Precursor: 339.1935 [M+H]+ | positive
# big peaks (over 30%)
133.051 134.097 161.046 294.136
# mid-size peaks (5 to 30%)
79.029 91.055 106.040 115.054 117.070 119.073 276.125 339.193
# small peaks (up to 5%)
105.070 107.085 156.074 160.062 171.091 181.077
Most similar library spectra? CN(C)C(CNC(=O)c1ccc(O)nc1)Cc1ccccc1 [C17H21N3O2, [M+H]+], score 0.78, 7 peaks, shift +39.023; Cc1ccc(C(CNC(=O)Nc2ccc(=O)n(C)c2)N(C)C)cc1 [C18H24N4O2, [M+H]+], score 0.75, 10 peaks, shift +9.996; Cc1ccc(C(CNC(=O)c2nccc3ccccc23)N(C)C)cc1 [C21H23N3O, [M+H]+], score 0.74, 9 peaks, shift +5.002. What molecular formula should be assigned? C18H22N6O. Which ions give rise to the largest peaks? 294.136 C16H16N5O+, 276.125 C16H14N5+, 161.046 C7H5N4O+, 134.097 C9H12N+, 133.051 C6H5N4+, 117.070 C9H9+, 115.054 C9H7+, 91.055 C7H7+. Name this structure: N-[2-(dimethylamino)-2-(4-methylphenyl)ethyl]-2-{[1,2,4]triazolo[1,5-a]pyrimidin-2-yl}acetamide. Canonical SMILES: Cc1ccc(C(CNC(=O)Cc2nc3ncccn3n2)N(C)C)cc1. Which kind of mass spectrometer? Bruker timsTOF Pro 2. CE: stepped 20/40/60 eV. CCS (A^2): 179.4.
